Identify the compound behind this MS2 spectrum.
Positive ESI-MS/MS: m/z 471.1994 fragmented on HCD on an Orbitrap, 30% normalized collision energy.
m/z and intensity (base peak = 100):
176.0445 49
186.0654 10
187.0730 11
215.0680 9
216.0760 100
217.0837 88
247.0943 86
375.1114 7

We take [M+Na]+, so the intact neutral weighs 471.1994 - 22.9892 = 448.2102 Da.
There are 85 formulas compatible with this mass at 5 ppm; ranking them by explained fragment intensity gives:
C17H32N6O6S -0.5 ppm, 100%
C24H32O8 +1.0 ppm, 98%
C21H33FO9 -1.5 ppm, 98%
C25H28N4O4 -2.0 ppm, 98%
Coverage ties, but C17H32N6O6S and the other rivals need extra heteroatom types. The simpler C24H32O8 is right (+1.0 ppm; RDBE 9).
Assigned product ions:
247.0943 C12H16NaO4+, loss of C12H16O4
217.0837 C11H14NaO3+, loss of C13H18O5
216.0760 C11H13NaO3+, loss of C13H19O5
187.0730 C10H12NaO2+, loss of C14H20O6
176.0445 C8H9NaO3+, loss of C16H23O5
We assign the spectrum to Isoasatone A, formula C24H32O8, SMILES C=CCC12C=C(OC)C(=O)C(OC)(OC)C1C1C(C=CC)=CC2(OC)C(=O)C1(OC)OC.
Stereo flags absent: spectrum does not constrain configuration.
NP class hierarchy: Shikimates and Phenylpropanoids > Lignans > Neolignans
